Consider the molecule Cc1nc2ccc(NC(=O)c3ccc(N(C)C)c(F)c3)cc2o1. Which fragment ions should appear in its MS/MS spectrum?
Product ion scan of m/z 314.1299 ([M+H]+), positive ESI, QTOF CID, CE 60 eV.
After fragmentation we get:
77.0388 <28%>;
91.0546 <41%>;
97.0452 <38%>;
109.0453 <63%>;
110.0528 <30%>;
117.0578 <26%>;
118.0654 <36%>;
122.0408 <43%>;
123.0485 <100%>;
138.0719 <63%>;
150.0412 <21%>;
166.0671 <83%>
CCS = 175.3
